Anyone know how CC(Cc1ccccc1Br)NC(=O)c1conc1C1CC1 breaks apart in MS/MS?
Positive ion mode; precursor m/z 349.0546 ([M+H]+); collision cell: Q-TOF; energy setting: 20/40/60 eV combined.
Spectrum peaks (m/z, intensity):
> mass:68.0138; RelativeIntensity:11; id:C3H2NO+
> mass:80.0500; RelativeIntensity:2; id:C5H6N+
> mass:89.0390; RelativeIntensity:6; id:C7H5+
> mass:90.0467; RelativeIntensity:10; id:C7H6+
> mass:108.0447; RelativeIntensity:27; id:C6H6NO+
> mass:117.0701; RelativeIntensity:4; id:C9H9+
> mass:118.0773; RelativeIntensity:2; id:C9H10+
> mass:136.0397; RelativeIntensity:63; id:C7H6NO2+
> mass:153.0661; RelativeIntensity:6; id:C7H9N2O2+
> mass:168.9652; RelativeIntensity:100; id:C7H6Br+
> mass:196.9964; RelativeIntensity:11; id:C9H10Br+
> mass:349.0551; RelativeIntensity:20; id:C16H18BrN2O2+
CCS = 166.3
